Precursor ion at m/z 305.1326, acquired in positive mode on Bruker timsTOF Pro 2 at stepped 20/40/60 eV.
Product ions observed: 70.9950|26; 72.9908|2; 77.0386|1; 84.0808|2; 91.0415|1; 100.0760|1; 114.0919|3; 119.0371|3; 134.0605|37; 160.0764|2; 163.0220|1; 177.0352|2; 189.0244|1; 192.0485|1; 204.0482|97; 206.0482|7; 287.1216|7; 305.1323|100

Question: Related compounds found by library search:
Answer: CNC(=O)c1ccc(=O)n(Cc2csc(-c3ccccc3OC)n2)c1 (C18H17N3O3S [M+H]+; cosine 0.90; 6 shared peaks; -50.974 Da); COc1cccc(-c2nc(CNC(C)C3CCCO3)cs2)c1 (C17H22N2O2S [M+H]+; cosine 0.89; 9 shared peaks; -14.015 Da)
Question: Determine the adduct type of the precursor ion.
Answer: [M+H]+
Question: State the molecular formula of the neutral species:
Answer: C16H20N2O2S
Question: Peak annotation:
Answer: 287.1216 C16H19N2OS+, 204.0482 C11H10NOS+
Question: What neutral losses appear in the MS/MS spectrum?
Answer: H2O (water) to 287.1216
Question: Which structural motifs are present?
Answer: alcohol, methoxy, tertiary amine, benzene ring, piperidine, thiazole
Question: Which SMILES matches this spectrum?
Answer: s1cc(CN2CCCC(O)C2)nc1-c1cccc(OC)c1
Question: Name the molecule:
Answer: 1-{[2-(3-methoxyphenyl)-1,3-thiazol-4-yl]methyl}piperidin-3-ol
